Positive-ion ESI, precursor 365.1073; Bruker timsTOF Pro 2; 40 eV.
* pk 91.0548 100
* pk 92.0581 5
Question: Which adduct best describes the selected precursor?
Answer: [M+H]+
Question: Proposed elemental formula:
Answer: C19H16N4O2S
Question: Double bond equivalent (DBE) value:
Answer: 14
Question: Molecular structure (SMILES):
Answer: O=S(=O)(Nc1nncn1Cc1ccccc1)c1cccc2ccccc12
